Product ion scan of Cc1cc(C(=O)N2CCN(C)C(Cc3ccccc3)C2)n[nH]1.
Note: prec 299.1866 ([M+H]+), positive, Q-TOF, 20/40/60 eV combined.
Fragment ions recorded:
Major [30-100%]: [109.040, 166.098, 299.187]
Moderate [5-30%]: [91.055, 115.055, 117.070, 152.082, 256.145, 268.144]
Minor [0-5%]: [98.084, 108.056, 207.124, 242.130]
